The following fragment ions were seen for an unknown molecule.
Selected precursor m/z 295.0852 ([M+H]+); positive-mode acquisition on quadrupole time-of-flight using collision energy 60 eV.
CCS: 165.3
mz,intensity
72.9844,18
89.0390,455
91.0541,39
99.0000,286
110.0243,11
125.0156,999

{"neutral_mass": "294.0771", "precursor_ion": "C14H16ClN2O3+", "fragments": "125.0156 C7H6Cl+, 99.0000 C5H4Cl+, 91.0541 C7H7+, 89.0390 C7H5+", "formula": "C14H15ClN2O3", "rdbe": "8", "smiles": "COc1ccc(Cl)cc1CN(C)C(=O)c1cc(C)no1"}
